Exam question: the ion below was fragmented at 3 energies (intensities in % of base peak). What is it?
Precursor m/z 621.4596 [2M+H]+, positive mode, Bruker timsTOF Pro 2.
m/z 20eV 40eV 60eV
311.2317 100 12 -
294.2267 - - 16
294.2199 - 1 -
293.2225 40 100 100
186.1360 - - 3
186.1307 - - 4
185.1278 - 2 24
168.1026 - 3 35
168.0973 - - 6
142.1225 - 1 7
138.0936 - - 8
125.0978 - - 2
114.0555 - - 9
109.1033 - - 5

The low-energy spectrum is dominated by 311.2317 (C17H31N2O3+), the high-energy spectrum by 293.2225 (C17H29N2O2+).
fragments	311.2317 C17H31N2O3+; 293.2225 C17H29N2O2+; 168.1026 C9H14NO2+
formula	C17H30N2O3
smiles	CCC1(O)CCC(NC(=O)N2CCC3(CCCOC3)C2)CC1
